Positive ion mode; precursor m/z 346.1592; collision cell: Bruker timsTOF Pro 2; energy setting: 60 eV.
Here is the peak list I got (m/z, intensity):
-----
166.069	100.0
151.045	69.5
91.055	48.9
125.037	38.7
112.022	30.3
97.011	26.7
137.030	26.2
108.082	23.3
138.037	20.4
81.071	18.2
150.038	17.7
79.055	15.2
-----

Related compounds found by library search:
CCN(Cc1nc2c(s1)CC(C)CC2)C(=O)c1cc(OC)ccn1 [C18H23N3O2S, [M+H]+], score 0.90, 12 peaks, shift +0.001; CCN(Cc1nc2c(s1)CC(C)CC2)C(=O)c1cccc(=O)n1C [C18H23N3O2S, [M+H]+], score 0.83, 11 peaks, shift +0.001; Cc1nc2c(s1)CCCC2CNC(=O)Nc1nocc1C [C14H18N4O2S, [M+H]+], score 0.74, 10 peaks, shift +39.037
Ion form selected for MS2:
[M+H]+
Candidate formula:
C18H23N3O2S
Identify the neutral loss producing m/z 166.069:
C9H12N2O2
Output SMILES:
CCN(Cc1nc2c(s1)CC(C)CC2)C(=O)c1cccc(OC)n1
Give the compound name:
N-ethyl-6-methoxy-N-[(6-methyl-4,5,6,7-tetrahydro-1,3-benzothiazol-2-yl)methyl]pyridine-2-carboxamide
